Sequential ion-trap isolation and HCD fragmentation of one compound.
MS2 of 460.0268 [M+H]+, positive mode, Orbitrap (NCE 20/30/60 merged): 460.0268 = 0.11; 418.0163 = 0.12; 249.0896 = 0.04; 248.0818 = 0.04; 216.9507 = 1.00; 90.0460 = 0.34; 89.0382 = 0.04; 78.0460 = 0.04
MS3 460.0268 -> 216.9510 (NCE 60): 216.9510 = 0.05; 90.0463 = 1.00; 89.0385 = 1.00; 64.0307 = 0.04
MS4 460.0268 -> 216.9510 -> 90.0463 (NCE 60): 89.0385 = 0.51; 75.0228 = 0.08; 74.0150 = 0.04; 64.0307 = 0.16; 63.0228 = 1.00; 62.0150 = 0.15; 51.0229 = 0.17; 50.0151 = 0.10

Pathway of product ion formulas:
C18H15IN5O2+ -(C11H9N5O2)-> C7H6I+ -(I)-> C7H6+
formula	C18H14IN5O2
smiles	CC(=O)Nc1nonc1-c1nc2ccccc2n1Cc1cccc(I)c1
name	N-{4-[1-(3-iodobenzyl)-1H-benzimidazol-2-yl]-1,2,5-oxadiazol-3-yl}acetamide
